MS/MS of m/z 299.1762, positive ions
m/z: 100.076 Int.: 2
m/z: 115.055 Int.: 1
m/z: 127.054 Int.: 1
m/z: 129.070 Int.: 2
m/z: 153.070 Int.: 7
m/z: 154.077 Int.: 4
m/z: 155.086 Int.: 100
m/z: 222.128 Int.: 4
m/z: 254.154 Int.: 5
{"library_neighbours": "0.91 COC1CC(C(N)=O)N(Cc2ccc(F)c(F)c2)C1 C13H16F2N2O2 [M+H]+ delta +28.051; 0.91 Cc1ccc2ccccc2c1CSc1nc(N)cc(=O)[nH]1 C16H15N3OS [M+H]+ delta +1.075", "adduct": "[M+H]+", "neutral_mass": "298.1681", "candidate_formulas": "C13H25F3N2S (-0.4 ppm), C10H24ClFN6O (+1.7 ppm), C18H22N2O2 (+2.7 ppm), C14H28ClFO3 (-7.3 ppm); 23 CHNOPSFCl formulas within 10 ppm", "formula": "C18H22N2O2", "smiles": "COC1CC(C(N)=O)N(CCc2ccc3ccccc3c2)C1", "name": "(2S,4S)-4-methoxy-1-[2-(naphthalen-2-yl)ethyl]pyrrolidine-2-carboxamide", "instrument": "Bruker timsTOF Pro 2", "collision_energy": "40 eV", "ccs": "169.0"}
